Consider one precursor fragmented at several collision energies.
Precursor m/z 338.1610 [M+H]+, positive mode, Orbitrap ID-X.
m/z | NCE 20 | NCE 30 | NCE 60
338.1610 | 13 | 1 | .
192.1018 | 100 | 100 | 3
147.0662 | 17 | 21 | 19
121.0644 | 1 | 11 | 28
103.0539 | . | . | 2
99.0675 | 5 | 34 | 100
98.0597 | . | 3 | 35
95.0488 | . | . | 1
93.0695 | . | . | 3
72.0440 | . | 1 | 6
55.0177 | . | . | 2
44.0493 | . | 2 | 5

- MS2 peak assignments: 192.1018 C11H14NO2+, 147.0662 C7H7N4+, 121.0644 C8H9O+, 98.0597 C5H8NO+
- Formula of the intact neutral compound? C18H19N5O2
- Inferred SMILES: CC(Oc1ccccc1)C(=O)NCCn1ccnc1-c1cnccn1
